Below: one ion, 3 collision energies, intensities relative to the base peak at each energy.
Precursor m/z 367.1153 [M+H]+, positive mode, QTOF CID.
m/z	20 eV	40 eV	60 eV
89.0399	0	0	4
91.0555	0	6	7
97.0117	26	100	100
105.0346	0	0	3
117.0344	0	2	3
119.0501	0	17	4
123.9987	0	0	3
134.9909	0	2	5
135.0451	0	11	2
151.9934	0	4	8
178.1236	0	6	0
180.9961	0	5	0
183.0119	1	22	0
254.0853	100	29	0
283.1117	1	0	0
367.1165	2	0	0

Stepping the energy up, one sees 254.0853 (C12H16NO3S+) lose its lead to 97.0117 (C5H5S+).
formula	C17H22N2O3S2
smiles	CCN(CC)S(=O)(=O)c1cc(C(=O)NCc2cccs2)ccc1C
name	3-(diethylsulfamoyl)-4-methyl-N-[(thiophen-2-yl)methyl]benzamide
